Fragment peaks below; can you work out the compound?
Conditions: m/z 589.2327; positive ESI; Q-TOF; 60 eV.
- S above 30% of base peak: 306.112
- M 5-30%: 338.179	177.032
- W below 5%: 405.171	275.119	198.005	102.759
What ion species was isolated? [2M+Na]+. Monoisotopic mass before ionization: 283.1208. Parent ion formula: C34H34N2NaO6+. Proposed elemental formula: C17H17NO3. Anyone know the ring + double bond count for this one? 10. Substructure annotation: amide; benzene ring. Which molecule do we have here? N-(3-phenylpropyl)-1,3-dioxaindane-5-carboxamide. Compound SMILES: c1(CCCNC(=O)c2ccc3c(c2)OCO3)ccccc1.
